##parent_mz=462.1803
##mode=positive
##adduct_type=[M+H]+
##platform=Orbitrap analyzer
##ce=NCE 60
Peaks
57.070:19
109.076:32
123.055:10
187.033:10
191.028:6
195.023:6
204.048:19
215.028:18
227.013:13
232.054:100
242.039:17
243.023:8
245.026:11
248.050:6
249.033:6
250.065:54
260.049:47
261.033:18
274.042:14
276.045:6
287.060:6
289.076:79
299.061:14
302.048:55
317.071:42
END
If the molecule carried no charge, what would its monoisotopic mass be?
461.1733
Elemental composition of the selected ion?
C21H28N5O5S+
Interpreted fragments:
317.071 C14H13N4O3S+, 299.061 C14H11N4O2S+, 289.076 C13H13N4O2S+, 242.039 C12H8N3OS+, 232.054 C11H10N3OS+, 215.028 C11H7N2OS+, 109.076 C6H9N2+, 57.070 C4H9+
Composition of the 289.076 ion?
C13H13N4O2S+
For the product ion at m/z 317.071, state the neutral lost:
C7H15NO2
Marker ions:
57.070 = butyl cation
State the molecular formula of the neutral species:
C21H27N5O5S
DBE:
11
Q: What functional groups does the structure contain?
amide, alcohol, thiophene, pyrazole, pyrimidine
Annotated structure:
Cc1n[nH]c(C)c1Cc1sc2c(c1C(=O)N1CC(O)CO1)c(=O)n(C)c(=O)n2CC(C)C
So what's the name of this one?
AR-C155858
